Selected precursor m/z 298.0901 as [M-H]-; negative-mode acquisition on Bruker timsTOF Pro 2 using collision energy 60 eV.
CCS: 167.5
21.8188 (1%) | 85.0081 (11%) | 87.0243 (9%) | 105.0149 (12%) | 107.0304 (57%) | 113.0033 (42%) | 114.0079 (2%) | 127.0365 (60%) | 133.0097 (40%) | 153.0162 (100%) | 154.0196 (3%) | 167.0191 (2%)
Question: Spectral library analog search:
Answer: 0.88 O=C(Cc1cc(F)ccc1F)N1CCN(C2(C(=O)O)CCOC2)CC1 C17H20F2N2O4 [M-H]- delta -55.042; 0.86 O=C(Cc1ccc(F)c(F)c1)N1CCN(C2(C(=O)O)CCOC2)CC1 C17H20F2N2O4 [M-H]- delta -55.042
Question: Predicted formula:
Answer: C14H15F2NO4
Question: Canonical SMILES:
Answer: O=C(O)CC1CN(C(=O)Cc2cc(F)ccc2F)CCO1
Question: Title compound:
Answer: 2-{4-[2-(2,5-difluorophenyl)acetyl]morpholin-2-yl}acetic acid
